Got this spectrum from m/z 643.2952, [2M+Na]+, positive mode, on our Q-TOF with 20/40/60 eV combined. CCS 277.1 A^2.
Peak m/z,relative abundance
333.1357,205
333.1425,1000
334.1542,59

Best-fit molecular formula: C16H18N6O
